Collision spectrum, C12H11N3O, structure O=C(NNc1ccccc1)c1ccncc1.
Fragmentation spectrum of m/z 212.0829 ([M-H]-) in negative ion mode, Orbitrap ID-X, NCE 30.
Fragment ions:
{41.998, 57} "CNO-"
{92.050, 11} "C6H6N-"
{105.034, 23}
{121.029, 13}
{123.045, 11}
{133.040, 100} "C7H5N2O-"
{194.071, 3} "C12H8N3-"
{212.083, 78} "C12H10N3O-"
